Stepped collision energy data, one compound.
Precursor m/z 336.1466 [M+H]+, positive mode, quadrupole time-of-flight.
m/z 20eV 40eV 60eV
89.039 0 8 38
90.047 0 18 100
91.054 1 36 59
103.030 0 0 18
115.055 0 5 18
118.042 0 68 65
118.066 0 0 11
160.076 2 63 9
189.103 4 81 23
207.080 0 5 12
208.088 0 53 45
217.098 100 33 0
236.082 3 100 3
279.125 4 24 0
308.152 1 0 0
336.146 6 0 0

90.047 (C7H6+) becomes the base peak at high energy, while 217.098 (C12H13N2O2+) holds that role at low energy.
What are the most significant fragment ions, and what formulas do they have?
279.125 C16H15N4O+, 236.082 C14H10N3O+, 217.098 C12H13N2O2+, 208.088 C13H10N3+, 189.103 C11H13N2O+, 160.076 C10H10NO+, 118.066 C8H8N+, 118.042 C6H4N3+
Assigned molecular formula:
C18H17N5O2
Give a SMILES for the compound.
N#Cc1cccnc1NCc1ccc(C(=O)N2CCNC(=O)C2)cc1
